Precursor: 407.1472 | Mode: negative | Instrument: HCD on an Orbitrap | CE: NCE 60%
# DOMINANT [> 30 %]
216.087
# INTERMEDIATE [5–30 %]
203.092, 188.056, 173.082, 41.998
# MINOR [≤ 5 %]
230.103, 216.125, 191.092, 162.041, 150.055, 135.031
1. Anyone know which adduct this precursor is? [M-H]-
2. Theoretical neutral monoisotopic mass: 408.1546
3. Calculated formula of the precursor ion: C20H19N6O4-
4. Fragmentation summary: 41.998 CNO-
5. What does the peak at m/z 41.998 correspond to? CNO-
6. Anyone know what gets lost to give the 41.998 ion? C19H19N5O3
7. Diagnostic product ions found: 41.998 = cyanate
8. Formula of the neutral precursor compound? C20H20N6O4
9. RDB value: 14
10. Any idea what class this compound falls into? Benzoic acids and derivatives
11. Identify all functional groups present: ester, amide, methoxy, benzene ring, pyrrolidine, pyrimidine
12. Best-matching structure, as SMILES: COC(=O)c1ccc(NC(=O)Cn2cnc3nc(N4CCCC4)ncc3c2=O)cc1
